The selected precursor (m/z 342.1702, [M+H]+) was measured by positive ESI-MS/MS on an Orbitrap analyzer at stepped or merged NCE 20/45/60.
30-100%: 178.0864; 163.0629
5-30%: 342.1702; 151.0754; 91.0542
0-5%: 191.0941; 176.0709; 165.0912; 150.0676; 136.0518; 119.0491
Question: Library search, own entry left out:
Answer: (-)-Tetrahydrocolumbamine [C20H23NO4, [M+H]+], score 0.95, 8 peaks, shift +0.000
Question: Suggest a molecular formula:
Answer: C20H23NO4
Question: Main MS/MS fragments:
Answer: 178.0864 C10H12NO2+, 165.0912 C10H13O2+, 163.0629 C9H9NO2+, 151.0754 C9H11O2+, 91.0542 C7H7+
Question: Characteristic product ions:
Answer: 91.0542 = benzyl/tropylium
Question: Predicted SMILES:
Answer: c1c(OC)c(O)cc2c1C1Cc3ccc(OC)c(OC)c3CN1CC2
Question: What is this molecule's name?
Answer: (+)-Corypalmine
Question: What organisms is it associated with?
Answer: Annona leptopetala, Guatteria friesiana, Corydalis turtschaninovii, Corydalis nobilis and others
